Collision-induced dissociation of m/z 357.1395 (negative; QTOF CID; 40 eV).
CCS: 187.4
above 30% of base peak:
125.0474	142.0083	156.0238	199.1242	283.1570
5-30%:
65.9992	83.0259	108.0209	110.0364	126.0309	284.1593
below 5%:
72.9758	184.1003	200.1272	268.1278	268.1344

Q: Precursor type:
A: [M-H]-
Q: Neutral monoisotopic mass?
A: 358.1463
Q: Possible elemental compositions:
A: C18H22N4O2S (+1.2 ppm), C13H17F3N8O (-2.7 ppm), C16H24FN2O4P (+2.8 ppm); 77 CHNOPSFCl formulas within 10 ppm
Q: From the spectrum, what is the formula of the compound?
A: C18H22N4O2S
Q: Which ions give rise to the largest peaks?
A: 156.0238 C5H6N3OS-; 142.0083 C4H4N3OS-; 110.0364 C4H4N3O-; 108.0209 C4H2N3O-; 72.9758 C2HOS-
Q: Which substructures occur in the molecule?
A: amide; thioether; benzene ring; pyrimidine
Q: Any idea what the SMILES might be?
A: CC(NC(=O)CSc1nc(N)cc(=O)[nH]1)c1ccc2c(c1)CCCC2
